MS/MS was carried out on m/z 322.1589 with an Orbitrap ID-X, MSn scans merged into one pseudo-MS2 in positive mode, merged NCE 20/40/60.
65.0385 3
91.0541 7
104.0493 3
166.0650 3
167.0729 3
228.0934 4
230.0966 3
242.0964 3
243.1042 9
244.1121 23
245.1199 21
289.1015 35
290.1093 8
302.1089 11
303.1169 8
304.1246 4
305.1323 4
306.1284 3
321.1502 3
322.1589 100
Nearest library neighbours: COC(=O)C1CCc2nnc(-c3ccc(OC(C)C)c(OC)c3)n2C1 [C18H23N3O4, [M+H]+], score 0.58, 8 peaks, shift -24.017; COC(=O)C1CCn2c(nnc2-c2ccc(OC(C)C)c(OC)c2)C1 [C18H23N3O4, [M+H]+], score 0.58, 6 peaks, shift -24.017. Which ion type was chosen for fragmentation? [M+H]+. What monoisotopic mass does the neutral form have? 321.1517. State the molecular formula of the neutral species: C24H19N. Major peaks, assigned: 304.1246 C24H16+, 245.1199 C18H15N+, 244.1121 C18H14N+, 243.1042 C18H13N+, 228.0934 C18H12+. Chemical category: Benzenoids > Benzene and substituted derivatives. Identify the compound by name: 2,4,6-Triphenylaniline. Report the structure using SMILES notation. Nc1c(-c2ccccc2)cc(-c2ccccc2)cc1-c1ccccc1.
